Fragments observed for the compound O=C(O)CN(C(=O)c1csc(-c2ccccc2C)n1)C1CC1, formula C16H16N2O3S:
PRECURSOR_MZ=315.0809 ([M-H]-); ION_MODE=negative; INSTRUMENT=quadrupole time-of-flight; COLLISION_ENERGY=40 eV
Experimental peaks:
- Tall (above 30% of base peak): 97.0115 154.0332
- Medium (5-30%): 84.9749 96.0037 174.0378 [C10H8NS-] 188.0534 216.0488 [C12H10NOS-] 256.0313 [C13H8N2O2S-]
- Short (below 5%): 70.9959 81.0343 [C5H5O-] 83.9674 94.0659 98.9912 126.0020 156.0819 173.0315 [C10H7NS-] 187.0466
